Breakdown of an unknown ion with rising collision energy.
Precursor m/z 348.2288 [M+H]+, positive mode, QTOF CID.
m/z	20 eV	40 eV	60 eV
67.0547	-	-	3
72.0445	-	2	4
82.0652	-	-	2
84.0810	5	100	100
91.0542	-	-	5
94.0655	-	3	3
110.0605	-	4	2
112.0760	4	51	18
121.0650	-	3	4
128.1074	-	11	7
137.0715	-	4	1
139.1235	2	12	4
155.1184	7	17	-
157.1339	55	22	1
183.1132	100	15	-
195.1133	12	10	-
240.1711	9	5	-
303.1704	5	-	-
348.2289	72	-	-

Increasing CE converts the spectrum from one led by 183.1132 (C9H15N2O2+) to one led by 84.0810 (C5H10N+).
{"fragments": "195.1133 C10H15N2O2+, 183.1132 C9H15N2O2+, 157.1339 C8H17N2O+, 155.1184 C8H15N2O+, 139.1235 C8H15N2+, 128.1074 C7H14NO+, 112.0760 C6H10NO+, 84.0810 C5H10N+", "formula": "C19H29N3O3", "smiles": "CCNC(=O)C1CCCN(C(=O)NC(C)COc2cccc(C)c2)C1"}
